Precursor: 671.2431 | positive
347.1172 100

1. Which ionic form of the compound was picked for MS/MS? [2M+Na]+
2. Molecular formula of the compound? C19H17FN2O2
3. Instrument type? Bruker timsTOF Pro 2
4. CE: 40 eV
5. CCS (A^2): 259.1
